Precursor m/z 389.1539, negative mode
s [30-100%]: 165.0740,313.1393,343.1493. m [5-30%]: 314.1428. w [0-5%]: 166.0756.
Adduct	[M+HCOO]-
Candidate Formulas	C19H24N2O2S (-0.4 ppm), C19H21F5 (-1.9 ppm), C14H22ClFN6O (+8.5 ppm); 64 CHNOPSFCl formulas within 10 ppm
Formula	C19H24N2O2S
Groups	amide; alcohol; thioether; benzene ring; pyridine
Smiles	CC(C)(C)c1ccc(SCC(=O)NC(CO)c2ccccn2)cc1
Instrument	Bruker timsTOF Pro 2
Collision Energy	20 eV
Ccs	195.4
